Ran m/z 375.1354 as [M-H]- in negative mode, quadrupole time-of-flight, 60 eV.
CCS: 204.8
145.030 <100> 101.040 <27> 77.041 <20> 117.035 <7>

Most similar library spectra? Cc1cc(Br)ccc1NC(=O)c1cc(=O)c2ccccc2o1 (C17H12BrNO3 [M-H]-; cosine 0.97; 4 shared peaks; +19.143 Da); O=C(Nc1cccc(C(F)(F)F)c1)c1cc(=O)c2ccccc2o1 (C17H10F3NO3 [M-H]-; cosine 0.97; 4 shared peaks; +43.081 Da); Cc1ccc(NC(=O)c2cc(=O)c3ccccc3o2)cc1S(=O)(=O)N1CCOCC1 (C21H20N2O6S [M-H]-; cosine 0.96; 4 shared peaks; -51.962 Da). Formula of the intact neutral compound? C22H20N2O4. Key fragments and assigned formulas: 145.030 C9H5O2-; 101.040 C8H5-; 77.041 C6H5-. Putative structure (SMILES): CC(NC(=O)c1cc(=O)c2ccccc2o1)c1ccc(N2CCCC2=O)cc1.
